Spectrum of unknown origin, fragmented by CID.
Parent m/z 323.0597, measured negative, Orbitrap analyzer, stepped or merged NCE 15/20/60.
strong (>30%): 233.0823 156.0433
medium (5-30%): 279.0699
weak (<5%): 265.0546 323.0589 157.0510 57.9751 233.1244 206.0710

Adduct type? [M-H]-. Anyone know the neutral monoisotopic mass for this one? 324.0681. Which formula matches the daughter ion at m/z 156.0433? C8H4N4-. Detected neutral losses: CO2 (carbon dioxide) to 279.0699. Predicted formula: C16H12N4O2S. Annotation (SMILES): O=C(O)CSc1nnc2n(-c3ccccc3)c3ccccc3n12.
